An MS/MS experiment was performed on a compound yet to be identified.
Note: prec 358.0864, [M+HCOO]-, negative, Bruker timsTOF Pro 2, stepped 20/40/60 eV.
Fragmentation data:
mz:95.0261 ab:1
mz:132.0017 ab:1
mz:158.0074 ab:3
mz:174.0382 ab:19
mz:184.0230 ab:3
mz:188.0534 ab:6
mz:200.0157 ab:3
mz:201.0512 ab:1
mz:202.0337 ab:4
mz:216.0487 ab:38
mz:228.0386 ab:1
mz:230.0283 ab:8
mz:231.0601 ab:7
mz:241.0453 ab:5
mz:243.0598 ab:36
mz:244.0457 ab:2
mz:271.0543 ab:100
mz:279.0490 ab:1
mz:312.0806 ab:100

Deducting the [M+HCOO]- adduct from the precursor gives 358.0864 - 44.9982 = 313.0882 Da.
Formula: C16H15N3O2S, -1.0 ppm, RDBE 11 (one of 52 candidates at 10 ppm).
Fragment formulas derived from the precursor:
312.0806 C16H14N3O2S-, loss of formic acid from the adduct (CH2O2)
271.0543 C14H11N2O2S-, loss of C3H5NO2
243.0598 C13H11N2OS-, loss of C4H5NO3
241.0453 C13H9N2OS-, loss of C4H7NO3
231.0601 C12H11N2OS-, loss of C5H5NO3
216.0487 C12H10NOS-, loss of C5H6N2O3
174.0382 C10H8NS-, loss of C7H8N2O4
Putative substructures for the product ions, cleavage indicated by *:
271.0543 *C1(O)CN(C(=O)c2ccc(-c3csc(C)n3)cc2)C1
243.0598 *CN(C*)C(=O)c1ccc(-c2csc(C)n2)cc1
241.0453 *CN(C*)C(=O)c1ccc(-c2csc(C)n2)cc1
174.0382 *c1ccc(-c2csc(C)n2)cc1
The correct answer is 2-{3-hydroxy-1-[4-(2-methyl-1,3-thiazol-4-yl)benzoyl]azetidin-3-yl}acetonitrile, C16H15N3O2S, SMILES Cc1nc(-c2ccc(C(=O)N3CC(O)(CC#N)C3)cc2)cs1.
